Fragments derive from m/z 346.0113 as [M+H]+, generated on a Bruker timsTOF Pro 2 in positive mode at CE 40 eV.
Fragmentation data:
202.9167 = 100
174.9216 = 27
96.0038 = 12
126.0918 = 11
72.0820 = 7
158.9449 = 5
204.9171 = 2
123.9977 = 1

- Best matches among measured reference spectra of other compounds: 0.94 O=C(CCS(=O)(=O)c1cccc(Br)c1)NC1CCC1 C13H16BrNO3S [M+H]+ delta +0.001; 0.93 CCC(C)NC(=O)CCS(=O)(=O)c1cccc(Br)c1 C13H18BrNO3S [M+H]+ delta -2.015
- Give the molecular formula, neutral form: C13H16BrNO3S
- Can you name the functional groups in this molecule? amide, sulfone, benzene ring, aryl bromide
- Structure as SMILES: C=C(C)CNC(=O)CCS(=O)(=O)c1cccc(Br)c1
